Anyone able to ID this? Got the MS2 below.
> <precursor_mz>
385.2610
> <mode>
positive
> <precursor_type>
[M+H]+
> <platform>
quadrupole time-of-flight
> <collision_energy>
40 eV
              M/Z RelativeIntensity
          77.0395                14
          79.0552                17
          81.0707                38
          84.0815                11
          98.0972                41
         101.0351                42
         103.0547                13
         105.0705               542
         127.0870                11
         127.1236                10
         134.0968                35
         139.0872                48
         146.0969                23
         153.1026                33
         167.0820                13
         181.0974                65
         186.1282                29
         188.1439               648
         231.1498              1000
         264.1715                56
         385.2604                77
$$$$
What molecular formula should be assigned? C22H32N4O2. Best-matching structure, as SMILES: C1(=O)CN(C(=O)NC2CCN(CCc3ccccc3)CC2)C2CCCCC2N1. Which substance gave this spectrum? 3-oxo-N-[1-(2-phenylethyl)piperidin-4-yl]-decahydroquinoxaline-1-carboxamide.
